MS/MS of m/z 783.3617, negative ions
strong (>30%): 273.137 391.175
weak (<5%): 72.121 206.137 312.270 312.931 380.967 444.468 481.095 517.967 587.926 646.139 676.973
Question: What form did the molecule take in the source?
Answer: [2M-H]-
Question: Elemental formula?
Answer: C22H24N4O3
Question: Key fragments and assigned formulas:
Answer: 273.137 C14H17N4O2-
Question: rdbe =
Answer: 13
Question: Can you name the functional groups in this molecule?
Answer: amide, urea, benzene ring, pyrrolidine
Question: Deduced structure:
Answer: O=C(Nc1cccc(N2CCNC2=O)c1)C1CCCN1C(=O)Cc1ccccc1
Question: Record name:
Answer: N-[3-(2-oxoimidazolidin-1-yl)phenyl]-1-(2-phenylacetyl)pyrrolidine-2-carboxamide
Question: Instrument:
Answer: Bruker timsTOF Pro 2
Question: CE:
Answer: 40 eV
Question: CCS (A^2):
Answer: 268.0
